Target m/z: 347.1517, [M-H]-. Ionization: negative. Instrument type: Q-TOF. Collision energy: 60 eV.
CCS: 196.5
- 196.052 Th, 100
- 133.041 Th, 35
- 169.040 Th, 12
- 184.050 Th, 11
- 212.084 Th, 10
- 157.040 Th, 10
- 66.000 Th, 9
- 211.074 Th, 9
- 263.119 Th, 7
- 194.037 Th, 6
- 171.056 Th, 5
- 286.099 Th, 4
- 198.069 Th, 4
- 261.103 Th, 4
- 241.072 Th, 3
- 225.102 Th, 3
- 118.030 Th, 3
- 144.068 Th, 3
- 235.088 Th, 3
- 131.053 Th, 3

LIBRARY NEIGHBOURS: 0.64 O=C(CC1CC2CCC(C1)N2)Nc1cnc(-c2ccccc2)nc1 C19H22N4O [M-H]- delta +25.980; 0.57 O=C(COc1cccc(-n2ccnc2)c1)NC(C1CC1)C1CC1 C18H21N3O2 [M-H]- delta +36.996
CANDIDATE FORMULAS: C11H22FN8O2P (+0.7 ppm), C20H20N4O2 (+1.0 ppm), C15H21ClN8 (+3.5 ppm), C10H26FN4O6P (+4.5 ppm); 62 CHNOPSFCl formulas within 10 ppm
FORMULA: C20H20N4O2
SMILES: c1cc(NC(=O)c2ccc(C)cc2)ccc1-n1ncc(C(N)=O)c1CC
